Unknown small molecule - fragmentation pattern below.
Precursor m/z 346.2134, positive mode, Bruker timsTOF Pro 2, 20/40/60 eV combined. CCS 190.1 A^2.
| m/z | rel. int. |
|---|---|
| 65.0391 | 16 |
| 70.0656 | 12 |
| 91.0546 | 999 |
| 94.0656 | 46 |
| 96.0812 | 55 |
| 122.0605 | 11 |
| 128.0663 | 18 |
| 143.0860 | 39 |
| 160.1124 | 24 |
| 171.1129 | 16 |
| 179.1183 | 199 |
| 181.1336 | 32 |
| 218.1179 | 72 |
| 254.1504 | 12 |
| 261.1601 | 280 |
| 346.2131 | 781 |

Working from [M+H]+: M = 346.2134 - 1.0073 = 345.2061 Da.
Candidates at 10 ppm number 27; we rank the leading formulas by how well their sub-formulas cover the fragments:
C19H27N3O3 +2.6 ppm, 98%
C12H24FN9O2 +7.0 ppm, 95%
C14H28ClN7O +5.0 ppm, 93%
C13H28N7O2P +5.5 ppm, 92%
C12H27N9OS +0.6 ppm, 76%
Top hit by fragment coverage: C19H27N3O3 [+2.6 ppm, RDBE 8]
Breaking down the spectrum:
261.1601 C15H21N2O2+, loss of C4H7NO
218.1179 C13H16NO2+, loss of C6H12N2O
181.1336 C10H17N2O+, loss of C9H11NO2
179.1183 C10H15N2O+, loss of C9H13NO2
96.0812 C6H10N+, loss of C13H18N2O3
94.0656 C6H8N+, loss of C13H20N2O3
91.0546 C7H7+, loss of C12H21N3O3; benzyl/tropylium
Hit: 2-(benzyloxy)-N-{1-[(cyclopropylcarbamoyl)methyl]piperidin-4-yl}acetamide, C19H27N3O3, O=C(COCc1ccccc1)NC1CCN(CC(=O)NC2CC2)CC1
